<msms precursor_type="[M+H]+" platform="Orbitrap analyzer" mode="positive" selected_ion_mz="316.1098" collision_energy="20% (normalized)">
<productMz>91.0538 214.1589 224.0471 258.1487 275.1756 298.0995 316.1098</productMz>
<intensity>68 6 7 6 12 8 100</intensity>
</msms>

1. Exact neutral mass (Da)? 315.1026
2. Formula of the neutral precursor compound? C18H18ClNO2
3. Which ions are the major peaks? 298.0995 C18H17ClNO+; 224.0471 C11H11ClNO2+; 91.0538 C7H7+
4. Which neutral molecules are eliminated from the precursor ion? H2O (water) to 298.0995; C7H8 (toluene) to 224.0471
5. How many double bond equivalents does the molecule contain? 10
6. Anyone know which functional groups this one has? carboxylic acid, tertiary amine, benzene ring, pyrrolidine, aryl chloride
7. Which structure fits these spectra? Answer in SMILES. O=C(O)C1CN(Cc2ccccc2)CC1c1ccc(Cl)cc1
8. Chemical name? Trans-1-benzyl-4-(4-chlorophenyl)pyrrolidine-3-carboxylic acid
